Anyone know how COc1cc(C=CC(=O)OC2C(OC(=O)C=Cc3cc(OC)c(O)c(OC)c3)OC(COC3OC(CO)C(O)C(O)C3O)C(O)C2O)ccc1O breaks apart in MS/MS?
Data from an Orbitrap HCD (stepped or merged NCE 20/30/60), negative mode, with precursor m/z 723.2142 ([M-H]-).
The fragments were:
- high (30-100%): 160.0162 [C9H4O3-]	175.0397 [C10H7O3-]
- mid (5-30%): 132.0213 [C8H4O2-]	164.0475 [C9H8O3-]	175.0031 [C9H3O4-]	190.0265 [C10H6O4-]	205.0500 [C11H9O4-]	223.0603 [C11H11O5-]
